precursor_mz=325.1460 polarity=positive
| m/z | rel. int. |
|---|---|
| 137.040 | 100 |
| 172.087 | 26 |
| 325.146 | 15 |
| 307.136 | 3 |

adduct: [M+H]+
formula: C18H17FN4O
smiles: Cc1cccc(C(=O)NCCc2cnn(-c3ccccc3)n2)c1F
instrument: Orbitrap ID-X
collision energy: 20% (normalized)
